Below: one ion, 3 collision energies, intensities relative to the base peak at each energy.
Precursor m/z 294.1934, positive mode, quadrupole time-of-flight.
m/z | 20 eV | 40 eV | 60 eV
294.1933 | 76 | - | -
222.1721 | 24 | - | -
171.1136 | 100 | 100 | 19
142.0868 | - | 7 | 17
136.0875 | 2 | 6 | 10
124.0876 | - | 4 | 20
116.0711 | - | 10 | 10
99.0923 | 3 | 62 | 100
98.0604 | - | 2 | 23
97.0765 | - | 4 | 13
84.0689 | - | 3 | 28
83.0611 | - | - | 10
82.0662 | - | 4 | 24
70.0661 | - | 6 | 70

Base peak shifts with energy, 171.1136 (C8H15N2O2+) first, then 99.0923 (C5H11N2+) at the top of the ramp.
ADDUCT	[M+H]+
FORMULA	C14H23N5O2
SMILES	CC(O)C(=O)N1CCN(Cc2nnc3n2CCCC3)CC1
